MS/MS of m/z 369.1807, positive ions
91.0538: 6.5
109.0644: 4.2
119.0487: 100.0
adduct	[M+H]+
neutral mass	368.1736
candidate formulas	C19H26F2N2OS (+0.1 ppm), C21H24N2O4 (-0.5 ppm), C22H20N6 (-4.1 ppm), C18H31ClF2OS (-4.9 ppm); 35 CHNOPSFCl formulas within 5 ppm
formula	C21H24N2O4
rdbe	11
smiles	COC(=O)CCNC(=O)C(Cc1ccccc1)NC(=O)c1ccc(C)cc1
instrument	Orbitrap ID-X
collision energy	NCE 60
